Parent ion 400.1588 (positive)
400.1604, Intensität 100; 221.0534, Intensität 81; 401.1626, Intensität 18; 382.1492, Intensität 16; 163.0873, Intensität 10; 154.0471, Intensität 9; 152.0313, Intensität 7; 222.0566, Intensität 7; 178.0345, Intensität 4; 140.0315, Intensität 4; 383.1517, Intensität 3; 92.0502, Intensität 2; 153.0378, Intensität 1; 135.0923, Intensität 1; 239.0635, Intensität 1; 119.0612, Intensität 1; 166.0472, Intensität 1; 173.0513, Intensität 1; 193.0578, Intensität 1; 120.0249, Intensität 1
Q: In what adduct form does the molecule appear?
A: [M+H]+
Q: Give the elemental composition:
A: C20H19F2N5O2
Q: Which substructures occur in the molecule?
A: amide, benzene ring, pyridine, morpholine, pyrazole, aryl fluoride
Q: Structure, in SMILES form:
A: Cc1cc(C(=O)Nc2ccc(N3CCOCC3)cn2)nn1-c1c(F)cccc1F
Q: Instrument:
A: Bruker timsTOF Pro 2
Q: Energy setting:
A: stepped 20/40/60 eV
Q: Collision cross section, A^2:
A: 200.6
